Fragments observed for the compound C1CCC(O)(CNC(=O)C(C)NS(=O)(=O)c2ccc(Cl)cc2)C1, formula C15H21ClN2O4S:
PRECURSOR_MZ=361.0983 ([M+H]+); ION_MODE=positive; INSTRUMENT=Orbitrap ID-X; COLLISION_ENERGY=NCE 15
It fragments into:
strong (>30%): 343.0877 [C15H20ClN2O3S+] 81.0698 [C6H9+] 263.0253 [C9H12ClN2O3S+] 218.0040 [C8H9ClNO2S+]
medium (5-30%): 98.0963 [C6H12N+]
weak (<5%): 44.0495 [C2H6N+] 275.0262 [C10H12ClN2O3S+]
